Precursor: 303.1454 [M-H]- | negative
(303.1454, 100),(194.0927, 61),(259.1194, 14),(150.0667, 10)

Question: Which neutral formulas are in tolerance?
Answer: C11H24F3N2O2P (-0.2 ppm), C15H28O2S2 (-1.3 ppm), C14H24O7 (+1.6 ppm), C15H20N4O3 (-2.8 ppm); 11 CHNOPSFCl formulas within 5 ppm
Question: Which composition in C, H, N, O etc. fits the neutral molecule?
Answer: C15H20N4O3
Question: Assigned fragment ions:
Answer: 259.1194 C13H15N4O2-, 194.0927 C9H12N3O2-, 150.0667 C7H8N3O-
Question: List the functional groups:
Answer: amide; pyrazole
Question: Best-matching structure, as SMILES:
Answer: Cc1noc(C)c1CNC(=O)c1n[nH]c2c1CC(C)OC2C
Question: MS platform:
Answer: Orbitrap ID-X
Question: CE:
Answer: NCE 20
